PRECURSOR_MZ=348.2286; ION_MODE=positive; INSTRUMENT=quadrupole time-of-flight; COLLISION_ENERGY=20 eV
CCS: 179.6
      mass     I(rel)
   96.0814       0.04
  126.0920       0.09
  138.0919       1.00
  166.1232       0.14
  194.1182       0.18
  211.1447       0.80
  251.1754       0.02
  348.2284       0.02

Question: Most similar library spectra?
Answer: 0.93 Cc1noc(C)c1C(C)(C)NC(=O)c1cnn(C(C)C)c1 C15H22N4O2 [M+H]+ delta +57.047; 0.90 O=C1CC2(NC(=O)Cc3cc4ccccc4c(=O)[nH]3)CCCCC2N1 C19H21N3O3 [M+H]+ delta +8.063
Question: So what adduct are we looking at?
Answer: [M+H]+
Question: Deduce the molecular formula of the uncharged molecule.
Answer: C19H29N3O3
Question: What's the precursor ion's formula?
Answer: C19H30N3O3+
Question: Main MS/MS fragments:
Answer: 211.1447 C11H19N2O2+; 194.1182 C11H16NO2+; 138.0919 C8H12NO+
Question: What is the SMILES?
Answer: Cc1noc(C)c1C(C)(C)NC(=O)C1CCC(NC(=O)C2CC2)CC1
